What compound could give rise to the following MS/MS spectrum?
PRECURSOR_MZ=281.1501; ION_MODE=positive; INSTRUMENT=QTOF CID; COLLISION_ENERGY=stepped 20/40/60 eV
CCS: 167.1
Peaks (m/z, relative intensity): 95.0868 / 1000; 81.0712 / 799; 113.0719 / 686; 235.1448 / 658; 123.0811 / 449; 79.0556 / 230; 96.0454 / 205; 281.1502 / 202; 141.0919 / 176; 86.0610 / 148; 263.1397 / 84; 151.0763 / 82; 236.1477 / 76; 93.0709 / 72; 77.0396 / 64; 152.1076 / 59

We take [M+H]+, so the intact neutral weighs 281.1501 - 1.0073 = 280.1428 Da.
18 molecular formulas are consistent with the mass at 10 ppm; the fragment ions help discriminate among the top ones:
C14H20N2O4 +1.8 ppm, 98%
C12H22F2N2OS +2.6 ppm, 81%
C8H21N6O3P +5.5 ppm, 97%
C12H17FN6O -7.0 ppm, 91%
Result: C14H20N2O4 (+1.8 ppm, RDBE 6). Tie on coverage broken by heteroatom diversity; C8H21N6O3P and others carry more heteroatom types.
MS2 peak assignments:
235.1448 C13H19N2O2+, loss of formic acid (or H2O + CO) (CH2O2)
141.0919 C8H13O2+, loss of C6H8N2O2
123.0811 C8H11O+, loss of C6H10N2O3
113.0719 C5H9N2O+, loss of C9H12O3
96.0454 C5H6NO+, loss of C9H15NO3
95.0868 C7H11+, loss of C7H10N2O4
86.0610 C4H8NO+, loss of C10H13NO3
81.0712 C6H9+, loss of C8H12N2O4
79.0556 C6H7+, loss of C8H14N2O4
Pretty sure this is Cc1noc(C)c1NC(=O)CC1CCC(C(=O)O)CC1 - formula checks out as C14H20N2O4.
